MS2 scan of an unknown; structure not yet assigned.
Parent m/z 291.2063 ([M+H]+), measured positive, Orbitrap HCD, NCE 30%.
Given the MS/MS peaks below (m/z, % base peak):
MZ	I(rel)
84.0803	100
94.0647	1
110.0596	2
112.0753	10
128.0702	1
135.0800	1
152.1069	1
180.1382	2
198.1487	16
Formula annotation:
C17H26N2O2
Please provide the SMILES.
OC(C(=O)N1CCCC(Nc2ccccc2)C1)C(C)CC
